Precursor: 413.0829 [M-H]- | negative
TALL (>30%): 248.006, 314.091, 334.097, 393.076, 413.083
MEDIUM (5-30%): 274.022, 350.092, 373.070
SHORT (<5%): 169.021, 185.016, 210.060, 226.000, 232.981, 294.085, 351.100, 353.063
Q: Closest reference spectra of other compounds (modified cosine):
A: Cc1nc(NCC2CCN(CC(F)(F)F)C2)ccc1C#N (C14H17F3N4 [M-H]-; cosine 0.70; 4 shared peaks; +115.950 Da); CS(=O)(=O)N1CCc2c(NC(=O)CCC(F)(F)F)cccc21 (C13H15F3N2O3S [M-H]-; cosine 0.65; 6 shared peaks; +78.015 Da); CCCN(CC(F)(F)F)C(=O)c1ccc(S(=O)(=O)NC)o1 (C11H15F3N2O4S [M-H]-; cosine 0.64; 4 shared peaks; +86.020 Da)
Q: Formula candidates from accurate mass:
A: C13H16ClFN10OS (0.0 ppm), C15H21F3N2O4S2 (+1.7 ppm), C16H15ClN10S (+2.7 ppm), C11H24ClFN2O9S (+6.4 ppm), C18H23ClF4S2 (+8.7 ppm); 259 CHNOPSFCl formulas within 10 ppm
Q: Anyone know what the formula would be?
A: C15H21F3N2O4S2
Q: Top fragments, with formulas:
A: 393.076 C15H19F2N2O4S2-, 373.070 C15H18FN2O4S2-, 248.006 C8H10NO4S2-
Q: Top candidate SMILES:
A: CS(=O)(=O)c1ccc(NC2CCCN(CC(F)(F)F)C2)c(S(C)(=O)=O)c1
Q: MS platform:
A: Bruker timsTOF Pro 2
Q: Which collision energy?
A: 40 eV
Q: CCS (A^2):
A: 191.7
